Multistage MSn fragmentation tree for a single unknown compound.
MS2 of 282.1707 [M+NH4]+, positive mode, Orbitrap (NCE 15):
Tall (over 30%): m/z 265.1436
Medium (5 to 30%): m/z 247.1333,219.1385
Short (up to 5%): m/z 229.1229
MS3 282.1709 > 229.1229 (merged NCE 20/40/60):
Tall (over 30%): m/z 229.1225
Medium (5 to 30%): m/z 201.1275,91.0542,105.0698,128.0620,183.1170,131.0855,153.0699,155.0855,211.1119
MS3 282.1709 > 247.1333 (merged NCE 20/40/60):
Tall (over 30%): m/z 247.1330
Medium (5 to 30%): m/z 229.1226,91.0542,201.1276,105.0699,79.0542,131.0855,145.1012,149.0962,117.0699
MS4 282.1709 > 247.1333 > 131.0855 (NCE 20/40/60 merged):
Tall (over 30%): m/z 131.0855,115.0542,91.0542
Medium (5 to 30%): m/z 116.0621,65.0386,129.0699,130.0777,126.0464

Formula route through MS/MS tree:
C15H24NO4+ -(H7NO2)-> C15H17O2+
C15H24NO4+ -(H5NO)-> C15H19O3+ -(C5H8O3)-> C10H11+
{"formula": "C15H20O4", "smiles": "C=C1C(=O)OCC1CC=C(C)CC1CC(C)C(=O)O1", "name": "(4R)-3-methylidene-4-[(E)-3-methyl-4-(4-methyl-5-oxooxolan-2-yl)but-2-enyl]oxolan-2-one", "main_family": "Asteraceae"}
